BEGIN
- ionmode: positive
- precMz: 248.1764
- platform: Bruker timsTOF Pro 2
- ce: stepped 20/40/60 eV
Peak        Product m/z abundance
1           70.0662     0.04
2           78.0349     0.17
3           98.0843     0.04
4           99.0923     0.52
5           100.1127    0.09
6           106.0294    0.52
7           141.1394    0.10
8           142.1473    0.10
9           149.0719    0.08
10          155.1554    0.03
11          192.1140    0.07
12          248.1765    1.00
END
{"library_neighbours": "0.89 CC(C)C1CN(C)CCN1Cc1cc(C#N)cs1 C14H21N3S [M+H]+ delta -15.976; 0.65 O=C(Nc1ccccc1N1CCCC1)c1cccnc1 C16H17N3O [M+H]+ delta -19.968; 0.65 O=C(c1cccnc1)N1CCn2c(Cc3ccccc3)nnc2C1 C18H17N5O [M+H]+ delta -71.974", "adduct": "[M+H]+", "neutral_mass": "247.1685", "formula": "C14H21N3O", "fragments": "192.1140 C10H14N3O+; 149.0719 C8H9N2O+; 142.1473 C8H18N2+; 141.1394 C8H17N2+; 106.0294 C6H4NO+; 100.1127 C6H14N+; 99.0923 C5H11N2+; 78.0349 C5H4N+", "groups": "tertiary amine; nitrile; piperazine; furan", "smiles": "CC(C)C1CN(C)CCN1Cc1ccc(C#N)o1"}
